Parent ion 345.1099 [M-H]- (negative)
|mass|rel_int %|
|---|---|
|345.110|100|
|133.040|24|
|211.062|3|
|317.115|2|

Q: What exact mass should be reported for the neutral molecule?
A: 346.1178
Q: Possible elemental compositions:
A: C18H14N6O2 (-1.9 ppm), C10H16ClFN10O (-2.7 ppm), C15H23O7P (-2.8 ppm), C11H19F4N4O2P (-2.9 ppm); 42 CHNOPSFCl formulas within 5 ppm
Q: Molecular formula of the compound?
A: C18H14N6O2
Q: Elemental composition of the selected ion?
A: C18H13N6O2-
Q: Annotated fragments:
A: 211.062 C11H7N4O-, 133.040 C7H5N2O-
Q: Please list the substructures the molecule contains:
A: amide; aniline nitrogen; benzene ring; furan; pyrazole; pyrimidine
Q: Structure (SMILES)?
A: O=C(Nc1ccc(Nc2ncccn2)cc1)c1cn[nH]c1-c1ccco1
Q: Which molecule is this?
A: 5-(furan-2-yl)-N-{4-[(pyrimidin-2-yl)amino]phenyl}-1H-pyrazole-4-carboxamide
Q: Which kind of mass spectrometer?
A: Orbitrap ID-X
Q: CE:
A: 20% (normalized)
